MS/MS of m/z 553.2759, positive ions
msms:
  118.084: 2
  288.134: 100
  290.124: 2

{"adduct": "[2M+Na]+", "formula": "C13H19N3O3", "rdbe": "6", "name": "ethyl 1-(1-methyl-1H-pyrazole-4-carbonyl)piperidine-4-carboxylate", "smiles": "CCOC(=O)C1CCN(C(=O)c2cnn(C)c2)CC1", "instrument": "Bruker timsTOF Pro 2", "collision_energy": "40 eV", "ccs": "230.3"}
